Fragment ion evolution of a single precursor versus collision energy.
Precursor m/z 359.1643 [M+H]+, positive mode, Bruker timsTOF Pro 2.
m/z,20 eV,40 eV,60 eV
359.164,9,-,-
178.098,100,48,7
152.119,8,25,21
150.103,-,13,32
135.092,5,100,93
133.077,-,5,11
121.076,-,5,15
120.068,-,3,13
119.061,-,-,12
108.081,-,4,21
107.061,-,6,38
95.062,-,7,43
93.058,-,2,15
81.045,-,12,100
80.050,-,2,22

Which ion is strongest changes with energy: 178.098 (C9H12N3O+) at the low end, 81.045 (C4H5N2+) at the high end.
Assign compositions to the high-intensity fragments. 178.098 C9H12N3O+, 152.119 C8H14N3+, 150.103 C8H12N3+, 135.092 C8H11N2+, 133.077 C8H9N2+, 121.076 C7H9N2+, 120.068 C7H8N2+, 119.061 C7H7N2+
MolecularFormula: C19H23ClN4O
Canonical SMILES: O=C(NC1CC(c2ccc(Cl)cc2)C1)N1CCC(c2ccn[nH]2)CC1
